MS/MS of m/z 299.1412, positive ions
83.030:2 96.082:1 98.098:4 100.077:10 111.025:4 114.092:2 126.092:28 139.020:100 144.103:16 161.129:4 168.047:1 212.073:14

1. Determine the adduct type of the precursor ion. [M+H]+
2. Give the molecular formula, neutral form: C14H19FN2O4
3. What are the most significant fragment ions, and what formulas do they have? 212.073 C10H11FNO3+, 144.103 C7H14NO2+, 139.020 C7H4FO2+, 126.092 C7H12NO+, 100.077 C5H10NO+
4. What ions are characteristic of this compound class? 100.077 = methylene-morpholinium
5. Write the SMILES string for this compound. O=C(NCC(O)CN1CCOCC1)c1cc(F)ccc1O
6. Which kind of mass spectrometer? Bruker timsTOF Pro 2
7. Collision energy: 40 eV
8. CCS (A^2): 166.2
